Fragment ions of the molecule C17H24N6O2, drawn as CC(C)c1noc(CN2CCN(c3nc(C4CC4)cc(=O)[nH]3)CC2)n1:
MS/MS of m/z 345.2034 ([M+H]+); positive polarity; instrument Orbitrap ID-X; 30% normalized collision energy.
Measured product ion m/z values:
82.0648[28] / 152.0816[35] / 176.0819[41] / 178.0975[184] / 204.1133[70] / 233.1399[999] / 345.2042[32]
